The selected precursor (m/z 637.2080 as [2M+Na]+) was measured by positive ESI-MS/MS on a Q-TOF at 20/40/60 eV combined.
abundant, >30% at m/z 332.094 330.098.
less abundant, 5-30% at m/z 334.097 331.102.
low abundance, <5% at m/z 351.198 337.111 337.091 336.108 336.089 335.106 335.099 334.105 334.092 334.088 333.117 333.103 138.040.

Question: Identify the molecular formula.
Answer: C15H18ClN3O2
